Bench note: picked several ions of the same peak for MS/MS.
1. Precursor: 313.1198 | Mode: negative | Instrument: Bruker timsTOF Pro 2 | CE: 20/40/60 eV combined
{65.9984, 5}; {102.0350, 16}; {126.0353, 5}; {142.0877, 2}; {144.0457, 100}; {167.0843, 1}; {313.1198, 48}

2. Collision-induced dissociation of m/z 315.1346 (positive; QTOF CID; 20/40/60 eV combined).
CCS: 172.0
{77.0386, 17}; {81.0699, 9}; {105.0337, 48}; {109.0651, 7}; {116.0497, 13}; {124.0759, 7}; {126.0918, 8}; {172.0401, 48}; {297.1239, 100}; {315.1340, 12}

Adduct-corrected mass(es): 314.1271 from 313.1198 as [M-H]-; 314.1273 from 315.1346 as [M+H]+.
- Formula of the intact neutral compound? C17H18N2O4
- Which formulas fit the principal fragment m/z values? from the [M-H]- precursor, 144.0457 C9H6NO-, 126.0353 C9H4N-, 65.9984 C3NO-
- Tentative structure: C(C(=O)O)C1CCCN(C(=O)c2cc(-c3ccccc3)on2)C1
